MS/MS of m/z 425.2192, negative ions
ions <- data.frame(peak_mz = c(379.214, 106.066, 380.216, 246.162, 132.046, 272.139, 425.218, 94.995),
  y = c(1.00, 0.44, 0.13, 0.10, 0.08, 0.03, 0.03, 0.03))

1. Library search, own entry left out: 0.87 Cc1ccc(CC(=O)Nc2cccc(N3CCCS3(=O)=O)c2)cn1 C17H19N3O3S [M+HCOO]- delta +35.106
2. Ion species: [M+HCOO]-
3. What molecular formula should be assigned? C22H28N4O2
4. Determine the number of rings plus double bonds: 11
5. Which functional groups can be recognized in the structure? amide; pyridine; piperidine
6. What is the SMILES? N(CC1CCCN(C(=O)Cc2cnccc2C)C1)C(=O)Cc1cnccc1C
7. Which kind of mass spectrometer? Bruker timsTOF Pro 2
8. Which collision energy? stepped 20/40/60 eV
9. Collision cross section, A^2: 203.5
